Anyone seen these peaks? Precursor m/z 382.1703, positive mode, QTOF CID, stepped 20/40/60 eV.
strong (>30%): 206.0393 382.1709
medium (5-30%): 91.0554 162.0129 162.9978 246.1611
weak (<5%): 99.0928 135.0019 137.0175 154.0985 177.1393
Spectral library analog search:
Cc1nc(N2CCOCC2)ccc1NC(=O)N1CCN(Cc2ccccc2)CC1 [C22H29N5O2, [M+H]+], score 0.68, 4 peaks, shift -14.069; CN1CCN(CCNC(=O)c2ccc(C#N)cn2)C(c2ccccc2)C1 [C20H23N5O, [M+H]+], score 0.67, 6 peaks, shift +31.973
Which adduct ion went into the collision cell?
[M+H]+
What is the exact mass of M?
381.1623
Possible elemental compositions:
C20H23N5OS (+1.8 ppm), C10H27ClF2N7O2P (+2.6 ppm), C14H23ClF3N7 (-6.6 ppm), C24H25ClFN (-7.7 ppm), C15H21ClFN9 (+9.9 ppm); 78 CHNOPSFCl formulas within 10 ppm
So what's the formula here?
C20H23N5OS
Any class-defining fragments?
91.0554 = benzyl/tropylium
Structural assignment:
O=C(NCCN1CCN(Cc2ccccc2)CC1)c1nc2cccnc2s1
